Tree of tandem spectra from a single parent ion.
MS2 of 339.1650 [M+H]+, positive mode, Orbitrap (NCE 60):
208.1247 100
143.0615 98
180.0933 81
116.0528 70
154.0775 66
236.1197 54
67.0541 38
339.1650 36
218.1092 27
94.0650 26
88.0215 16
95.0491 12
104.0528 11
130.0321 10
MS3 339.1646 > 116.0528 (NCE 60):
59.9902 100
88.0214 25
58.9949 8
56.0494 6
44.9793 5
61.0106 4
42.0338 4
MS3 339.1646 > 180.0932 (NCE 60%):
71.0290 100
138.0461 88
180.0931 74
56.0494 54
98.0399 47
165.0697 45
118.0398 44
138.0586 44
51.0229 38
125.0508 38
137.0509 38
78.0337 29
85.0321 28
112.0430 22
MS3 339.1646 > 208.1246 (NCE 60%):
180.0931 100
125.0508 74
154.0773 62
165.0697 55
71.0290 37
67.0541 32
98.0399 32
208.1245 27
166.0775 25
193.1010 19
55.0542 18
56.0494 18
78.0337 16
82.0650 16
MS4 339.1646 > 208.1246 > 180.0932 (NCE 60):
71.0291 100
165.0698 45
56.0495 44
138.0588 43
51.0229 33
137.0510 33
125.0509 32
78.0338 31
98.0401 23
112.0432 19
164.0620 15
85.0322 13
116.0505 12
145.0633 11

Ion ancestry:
C16H24FN4OS+ -(C11H14FN3O)-> C5H10NS+
C16H24FN4OS+ -(C7H13NOS)-> C9H11FN3+
C16H24FN4OS+ -(C5H9NOS)-> C11H15FN3+ -(C2H4)-> C9H11FN3+
formula	C16H23FN4OS
smiles	c1(F)c(CC)ncnc1N1CCCC(C(=O)N2CCSCC2)C1
